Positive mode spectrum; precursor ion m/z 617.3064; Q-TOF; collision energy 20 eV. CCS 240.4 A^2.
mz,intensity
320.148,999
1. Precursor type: [2M+Na]+
2. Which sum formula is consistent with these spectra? C16H19N5O
3. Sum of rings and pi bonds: 10
